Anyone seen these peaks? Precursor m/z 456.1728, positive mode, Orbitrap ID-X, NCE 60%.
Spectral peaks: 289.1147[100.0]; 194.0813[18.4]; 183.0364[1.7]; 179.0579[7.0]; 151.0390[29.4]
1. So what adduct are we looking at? [M]+
2. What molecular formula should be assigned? C28H27NO3P+
3. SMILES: COc1cc(C(=O)NCC[P+](c2ccccc2)(c2ccccc2)c2ccccc2)ccc1O
